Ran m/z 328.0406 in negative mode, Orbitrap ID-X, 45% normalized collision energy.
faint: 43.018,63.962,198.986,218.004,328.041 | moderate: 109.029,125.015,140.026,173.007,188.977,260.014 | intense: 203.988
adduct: [M-H]-
candidate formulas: C6H15Cl2F2N5O4 (+2.9 ppm), C14H16ClNO4S (-3.0 ppm), C12H15ClF3NO2S (+4.5 ppm); 46 CHNOPSFCl formulas within 5 ppm
formula: C14H16ClNO4S
fragments: 260.014 C10H11ClNO3S-, 109.029 C6H5O2-, 63.962 O2S-, 43.018 C2H3O-
groups: alcohol; sulfonamide; benzene ring; furan; aryl chloride
smiles: c1ccc(Cl)c(C)c1S(=O)(=O)NCCC(O)c1ccco1
